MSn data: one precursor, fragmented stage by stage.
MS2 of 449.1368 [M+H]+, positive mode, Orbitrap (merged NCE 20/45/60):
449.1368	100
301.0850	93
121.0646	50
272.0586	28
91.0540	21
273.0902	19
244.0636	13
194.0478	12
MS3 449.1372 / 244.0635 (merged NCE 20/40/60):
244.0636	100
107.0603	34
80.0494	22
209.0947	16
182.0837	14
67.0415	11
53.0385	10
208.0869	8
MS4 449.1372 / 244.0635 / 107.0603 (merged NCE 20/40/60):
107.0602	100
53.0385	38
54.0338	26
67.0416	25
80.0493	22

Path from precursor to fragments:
C24H22ClN4O3+, minus C11H11NO3 gives C13H11ClN3+
Question: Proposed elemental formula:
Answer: C24H21ClN4O3
Question: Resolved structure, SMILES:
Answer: C1c2nc3cc(-c4ccccc4Cl)[nH]n3c(=O)c2CCN1C(=O)Cc1ccccc1OC
